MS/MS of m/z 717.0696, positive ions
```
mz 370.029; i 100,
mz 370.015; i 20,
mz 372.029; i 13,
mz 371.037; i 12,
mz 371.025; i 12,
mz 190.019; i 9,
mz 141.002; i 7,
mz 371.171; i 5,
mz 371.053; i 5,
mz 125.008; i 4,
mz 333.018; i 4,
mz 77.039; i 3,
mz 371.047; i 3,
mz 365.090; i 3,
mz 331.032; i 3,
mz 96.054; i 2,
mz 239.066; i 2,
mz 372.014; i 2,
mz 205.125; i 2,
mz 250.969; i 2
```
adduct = [2M+Na]+
formula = C15H13N3O3S2
fragments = 370.029 C15H13N3NaO3S2+, 77.039 C6H5+
diagnostic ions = 77.039 = phenyl
groups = amide; sulfonamide; benzene ring; thiazole
smiles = NC(=O)CN(c1nc2ccccc2s1)S(=O)(=O)c1ccccc1
instrument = Bruker timsTOF Pro 2
collision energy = 60 eV
ccs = 254.6
